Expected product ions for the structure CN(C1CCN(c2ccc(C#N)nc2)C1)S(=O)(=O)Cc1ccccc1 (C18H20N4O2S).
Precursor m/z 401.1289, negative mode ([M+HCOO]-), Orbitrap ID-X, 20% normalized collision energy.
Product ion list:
355.1249=18 [C18H19N4O2S-] / 201.1150=8 [C11H13N4-] / 184.0441=73 [C8H10NO2S-] / 155.0173=2 [C7H7O2S-] / 44.9980=100
